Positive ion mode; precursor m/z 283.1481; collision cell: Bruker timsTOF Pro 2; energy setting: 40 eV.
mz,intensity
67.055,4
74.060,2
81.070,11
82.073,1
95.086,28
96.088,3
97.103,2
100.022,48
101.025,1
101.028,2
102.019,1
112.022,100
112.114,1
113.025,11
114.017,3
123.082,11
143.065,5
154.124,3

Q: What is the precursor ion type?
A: [M+H]+
Q: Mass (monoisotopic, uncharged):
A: 282.1402
Q: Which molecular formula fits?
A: C14H22N2O2S
Q: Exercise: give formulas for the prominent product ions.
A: 123.082 C8H11O+; 112.022 C5H6NS+; 100.022 C4H6NS+; 95.086 C7H11+; 81.070 C6H9+
Q: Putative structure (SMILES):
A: CN(CCc1nccs1)C(=O)CC1(O)CCCCC1
